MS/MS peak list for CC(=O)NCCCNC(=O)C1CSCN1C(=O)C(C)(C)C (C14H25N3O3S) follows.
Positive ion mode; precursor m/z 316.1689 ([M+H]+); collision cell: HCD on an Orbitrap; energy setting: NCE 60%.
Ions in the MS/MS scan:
[41.0385,3], [57.0696,100], [86.0597,3], [88.0212,9], [100.0753,16]
